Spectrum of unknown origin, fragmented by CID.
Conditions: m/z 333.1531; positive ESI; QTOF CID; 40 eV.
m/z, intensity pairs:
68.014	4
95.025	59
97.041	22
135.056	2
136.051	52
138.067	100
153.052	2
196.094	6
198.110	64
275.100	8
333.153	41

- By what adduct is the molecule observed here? [M+H]+
- what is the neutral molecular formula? C17H18F2N4O
- Translate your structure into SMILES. c1(N)nc(C)ncc1C(=O)N1CCC(c2ccc(F)c(F)c2)CC1
